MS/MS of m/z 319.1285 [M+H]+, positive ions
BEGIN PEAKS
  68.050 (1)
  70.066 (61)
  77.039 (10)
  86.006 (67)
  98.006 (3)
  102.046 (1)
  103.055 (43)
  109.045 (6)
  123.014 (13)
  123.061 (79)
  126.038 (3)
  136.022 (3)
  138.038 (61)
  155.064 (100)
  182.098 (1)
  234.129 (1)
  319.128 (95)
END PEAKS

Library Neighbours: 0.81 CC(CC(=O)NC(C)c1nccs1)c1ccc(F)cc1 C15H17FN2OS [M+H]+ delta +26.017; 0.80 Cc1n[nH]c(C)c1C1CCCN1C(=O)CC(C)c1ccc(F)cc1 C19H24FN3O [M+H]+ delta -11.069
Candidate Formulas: C17H19FN2OS (+3.2 ppm), C9H24ClN4O4P (-3.6 ppm), C12H14N8O3 (+7.3 ppm), C10H16F2N8S (+8.0 ppm), C11H24FO7P (-9.9 ppm); 56 CHNOPSFCl formulas within 10 ppm
Formula: C17H19FN2OS
Precursor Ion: C17H20FN2OS+
Fragments: 155.064 C7H11N2S+, 123.061 C8H8F+, 86.006 C3H4NS+
Diagnostic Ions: 109.045 = fluorobenzyl, 70.066 = pyrrolinium (proline/pyrrolidine immonium)
Smiles: CC(CC(=O)N1CCCC1c1nccs1)c1ccc(F)cc1
Instrument: Bruker timsTOF Pro 2
Collision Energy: 20/40/60 eV combined
Ccs: 166.5
